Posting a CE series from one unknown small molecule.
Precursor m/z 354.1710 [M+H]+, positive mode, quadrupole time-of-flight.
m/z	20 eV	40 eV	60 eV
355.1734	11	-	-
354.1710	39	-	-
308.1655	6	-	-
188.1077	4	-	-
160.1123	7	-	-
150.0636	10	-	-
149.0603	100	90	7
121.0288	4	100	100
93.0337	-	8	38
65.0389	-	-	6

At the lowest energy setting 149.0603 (C9H9O2+) is the base peak; at the highest, 121.0288 (C7H5O2+) is.
{"fragments": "149.0603 C9H9O2+, 121.0288 C7H5O2+, 93.0337 C6H5O+", "formula": "C21H23NO4", "smiles": "CCOc1ccc(C(=O)N2CCC(C(=O)O)(c3ccccc3)CC2)cc1", "name": "1-(4-ethoxybenzoyl)-4-phenylpiperidine-4-carboxylic acid"}
